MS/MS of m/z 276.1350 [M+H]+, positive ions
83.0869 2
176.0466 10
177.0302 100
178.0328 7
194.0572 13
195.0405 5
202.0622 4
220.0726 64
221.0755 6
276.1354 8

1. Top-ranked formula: C14H17N3O3
2. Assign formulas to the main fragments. 220.0726 C10H10N3O3+, 194.0572 C8H8N3O3+, 177.0302 C8H5N2O3+
3. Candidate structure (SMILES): Cc1oc2nc[nH]c(=O)c2c1C(=O)NC(C)CC1CC1
4. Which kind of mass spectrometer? Bruker timsTOF Pro 2
5. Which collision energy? 20 eV
6. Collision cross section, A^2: 162.2
